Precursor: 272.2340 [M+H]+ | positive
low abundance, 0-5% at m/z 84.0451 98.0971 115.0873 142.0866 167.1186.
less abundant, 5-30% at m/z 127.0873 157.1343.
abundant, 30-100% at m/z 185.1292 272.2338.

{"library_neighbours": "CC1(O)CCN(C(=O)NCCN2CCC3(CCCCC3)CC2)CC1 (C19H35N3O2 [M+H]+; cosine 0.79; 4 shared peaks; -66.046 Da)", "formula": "C14H29N3O2", "smiles": "C1C(C)OC(C)CN1C(=O)NCCN(CC)C(C)C", "instrument": "Bruker timsTOF Pro 2", "collision_energy": "stepped 20/40/60 eV", "ccs": "167.7"}
